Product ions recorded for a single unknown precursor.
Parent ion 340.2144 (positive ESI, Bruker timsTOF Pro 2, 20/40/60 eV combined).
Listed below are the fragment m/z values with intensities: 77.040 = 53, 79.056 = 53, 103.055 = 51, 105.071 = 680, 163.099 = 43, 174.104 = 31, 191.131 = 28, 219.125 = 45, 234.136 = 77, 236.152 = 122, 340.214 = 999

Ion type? [M+H]+. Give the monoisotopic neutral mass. 339.2059. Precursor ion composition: C19H26N5O+. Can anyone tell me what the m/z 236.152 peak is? C11H18N5O+. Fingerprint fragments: 77.040 = phenyl. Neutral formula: C19H25N5O. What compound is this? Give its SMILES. Cc1ccc(CNC2CCN(c3nc(C(N)=O)nc(C)c3C)C2)cc1. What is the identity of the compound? 4,5-dimethyl-6-[(3R)-3-{[(4-methylphenyl)methyl]amino}pyrrolidin-1-yl]pyrimidine-2-carboxamide.
